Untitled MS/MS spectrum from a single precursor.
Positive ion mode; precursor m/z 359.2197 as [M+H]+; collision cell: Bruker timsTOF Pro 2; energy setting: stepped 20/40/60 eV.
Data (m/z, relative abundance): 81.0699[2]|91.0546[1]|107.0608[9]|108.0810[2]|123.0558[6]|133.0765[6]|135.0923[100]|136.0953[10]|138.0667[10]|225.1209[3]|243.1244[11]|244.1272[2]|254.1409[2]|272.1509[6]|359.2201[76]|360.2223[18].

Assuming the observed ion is [M+H]+, M is 359.2197 - 1.0073 = 358.2124 Da.
Mass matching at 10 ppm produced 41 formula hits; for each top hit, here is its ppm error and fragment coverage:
C18H26N6O2 +2.0 ppm, 83%
C17H30N2O6 +5.7 ppm, 74%
C16H25F3N6 +8.8 ppm, 75%
Of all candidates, C18H26N6O2 explains the product ions best (+2.0 ppm, RDBE 9).
Explaining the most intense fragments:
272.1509 C14H18N5O+, loss of C4H9NO
243.1244 C13H15N4O+, loss of C5H12N2O
138.0667 C6H8N3O+, loss of C12H19N3O
135.0923 C8H11N2+, loss of C10H16N4O2
133.0765 C8H9N2+, loss of C10H18N4O2
123.0558 C6H7N2O+, loss of C12H20N4O
107.0608 C6H7N2+, loss of C12H20N4O2
The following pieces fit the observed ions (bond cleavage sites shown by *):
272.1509 *Cc1cn(C)nc1C(=O)NCc1[nH]nc2c1CCCC2
135.0923 *Cc1[nH]nc2c1CCCC2
133.0765 *Cc1[nH]nc2c1CCCC2
123.0558 *Cc1cn(C)nc1C(*)=O
Result: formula C18H26N6O2, SMILES Cn1cc(CN2CCC(O)C2)c(C(=O)NCc2[nH]nc3c2CCCC3)n1
Stereo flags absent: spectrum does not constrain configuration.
